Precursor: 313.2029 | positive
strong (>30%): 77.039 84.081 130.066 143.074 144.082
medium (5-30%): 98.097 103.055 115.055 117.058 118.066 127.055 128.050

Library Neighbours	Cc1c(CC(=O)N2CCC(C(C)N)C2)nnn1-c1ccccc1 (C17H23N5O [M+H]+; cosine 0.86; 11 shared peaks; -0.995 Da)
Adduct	[M+H]+
Neutral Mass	312.1950
Candidate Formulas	C15H25FN4O2 (-1.7 ppm), C18H24N4O (+2.0 ppm), C14H29FO6 (+2.6 ppm), C13H24F4N4 (+6.1 ppm); 20 CHNOPSFCl formulas within 10 ppm
Formula	C18H24N4O
Precursor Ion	C18H25N4O+
Diagnostic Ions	77.039 = phenyl
Rdbe	9
Groups	amide; benzene ring; pyrrolidine
Smiles	C(C(=O)N1CCCC1C(C)C)c1nnn(-c2ccccc2)c1C
Instrument	Bruker timsTOF Pro 2
Collision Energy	60 eV
Ccs	180.7
